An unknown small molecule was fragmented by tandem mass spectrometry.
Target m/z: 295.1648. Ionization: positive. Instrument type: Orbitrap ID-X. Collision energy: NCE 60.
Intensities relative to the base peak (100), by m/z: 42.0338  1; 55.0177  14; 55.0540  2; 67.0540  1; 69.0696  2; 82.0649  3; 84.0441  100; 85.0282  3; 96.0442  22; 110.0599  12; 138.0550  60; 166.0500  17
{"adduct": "[M+H]+", "formula": "C15H22N2O4", "smiles": "CCC1(NC(=O)Cn2c(C)cc(O)cc2=O)CCOCC1"}
